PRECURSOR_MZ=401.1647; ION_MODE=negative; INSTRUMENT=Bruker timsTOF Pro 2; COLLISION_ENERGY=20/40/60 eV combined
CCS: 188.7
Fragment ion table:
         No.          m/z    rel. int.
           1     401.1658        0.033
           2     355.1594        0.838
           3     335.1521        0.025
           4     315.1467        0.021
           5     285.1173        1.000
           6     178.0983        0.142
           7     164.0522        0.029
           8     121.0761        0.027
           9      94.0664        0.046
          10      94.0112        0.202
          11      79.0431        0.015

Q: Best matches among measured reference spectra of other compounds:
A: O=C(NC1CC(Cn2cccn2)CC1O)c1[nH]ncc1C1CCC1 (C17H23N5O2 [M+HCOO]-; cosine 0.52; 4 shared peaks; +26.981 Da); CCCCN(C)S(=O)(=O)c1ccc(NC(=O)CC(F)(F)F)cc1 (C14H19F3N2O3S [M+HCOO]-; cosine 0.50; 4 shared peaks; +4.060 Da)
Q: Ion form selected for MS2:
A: [M+HCOO]-
Q: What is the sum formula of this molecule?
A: C16H22F2N4O3
Q: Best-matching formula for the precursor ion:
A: C17H23F2N4O5-
Q: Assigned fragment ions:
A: 355.1594 C16H21F2N4O3-, 285.1173 C12H15F2N4O2-, 94.0112 C2H2F2NO-
Q: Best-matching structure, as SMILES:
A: CNC(=O)C1CN(C(=O)C(F)(F)C2(O)CCC2)CC1c1cnn(C)c1
